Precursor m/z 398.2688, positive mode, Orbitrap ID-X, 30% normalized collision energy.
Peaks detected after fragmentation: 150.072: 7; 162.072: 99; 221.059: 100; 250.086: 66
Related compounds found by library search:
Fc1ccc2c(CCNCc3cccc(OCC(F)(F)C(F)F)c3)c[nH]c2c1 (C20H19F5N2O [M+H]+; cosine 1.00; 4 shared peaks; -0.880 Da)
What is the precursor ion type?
[M+H-H2O]+
What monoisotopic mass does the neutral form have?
415.2723
Formula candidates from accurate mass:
C23H39F2NOS (+0.1 ppm), C25H37NO4 (-0.4 ppm), C15H35F2N7O4 (+0.6 ppm); 18 CHNOPSFCl formulas within 5 ppm
Neutral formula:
C25H37NO4
Which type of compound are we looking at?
Benzene and substituted derivatives / Benzyl alcohols
Best-matching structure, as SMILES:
OCc1cc(C(O)CNCCCCCCOCCCCc2ccccc2)ccc1O
Record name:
salmeterol
